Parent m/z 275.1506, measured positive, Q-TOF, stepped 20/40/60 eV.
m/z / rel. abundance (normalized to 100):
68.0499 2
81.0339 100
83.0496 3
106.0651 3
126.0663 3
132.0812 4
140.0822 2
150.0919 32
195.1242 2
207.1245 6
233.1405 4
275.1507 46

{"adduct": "[M+H]+", "formula": "C14H18N4O2", "smiles": "CC(=O)Nc1ccn(C2CCN(Cc3ccco3)C2)n1", "name": "N-(1-{1-[(furan-2-yl)methyl]pyrrolidin-3-yl}-1H-pyrazol-3-yl)acetamide"}
